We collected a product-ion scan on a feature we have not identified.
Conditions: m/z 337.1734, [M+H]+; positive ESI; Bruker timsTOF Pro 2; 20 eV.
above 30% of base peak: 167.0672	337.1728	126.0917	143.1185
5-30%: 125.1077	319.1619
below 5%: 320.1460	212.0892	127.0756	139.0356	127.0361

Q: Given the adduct [M+H]+, what is the neutral mass? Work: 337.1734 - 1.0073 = 336.1661 Da.
39 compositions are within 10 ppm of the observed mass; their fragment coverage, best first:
C13H28N4O2S2 +2.2 ppm, 100%
C18H22F2N2O2 +3.5 ppm, 100%
C12H24N4O7 +4.8 ppm, 99%
Coverage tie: C18H22F2N2O2 and C13H28N4O2S2. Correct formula C18H22F2N2O2, mass error +3.5 ppm, RDBE 8.
Consistent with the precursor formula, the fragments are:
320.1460 C18H20F2NO2+, loss of ammonia (H3N)
319.1619 C18H21F2N2O+, loss of water (H2O)
212.0892 C11H12F2NO+, loss of C7H11NO
167.0672 C10H9F2+, loss of C8H14N2O2
143.1185 C7H15N2O+, loss of C11H8F2O
126.0917 C7H12NO+, loss of C11H11F2NO
125.1077 C7H13N2+, loss of C11H10F2O2
Fragment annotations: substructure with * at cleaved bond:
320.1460 *C(=O)CCC(NC(=O)C1(c2ccc(F)cc2F)CCC1)C(*)(C)C
212.0892 *NC(=O)C1(c2ccc(F)cc2F)CCC1
167.0672 *C1(c2ccc(F)cc2F)CCC1
143.1185 *NC1CCC(=O)NC1(C)C
The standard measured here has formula C18H22F2N2O2 and structure CC1(C)NC(=O)CCC1NC(=O)C1(c2ccc(F)cc2F)CCC1.
